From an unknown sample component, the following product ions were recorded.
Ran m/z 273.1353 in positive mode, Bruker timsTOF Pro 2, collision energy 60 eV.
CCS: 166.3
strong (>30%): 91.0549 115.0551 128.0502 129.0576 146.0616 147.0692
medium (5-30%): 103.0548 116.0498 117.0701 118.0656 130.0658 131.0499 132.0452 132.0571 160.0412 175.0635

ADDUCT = [M+H]+
FORMULA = C14H16N4O2
SMILES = COc1cccc2c1CCN(C(=O)c1cnnn1C)C2
